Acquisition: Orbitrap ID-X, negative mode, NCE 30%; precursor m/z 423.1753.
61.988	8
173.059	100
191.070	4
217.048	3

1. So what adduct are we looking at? [M-H]-
2. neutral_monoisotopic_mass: 424.1821
3. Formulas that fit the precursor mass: C24H28N2O3S (+1.2 ppm), C14H32ClF2N4O4P (+1.9 ppm), C16H33ClN6OS2 (-4.7 ppm); 80 CHNOPSFCl formulas within 5 ppm
4. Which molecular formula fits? C24H28N2O3S
5. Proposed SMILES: Cc1cc(C)c2c(=O)cc(C(=O)NCC(c3cccs3)N3CCCCCC3)oc2c1
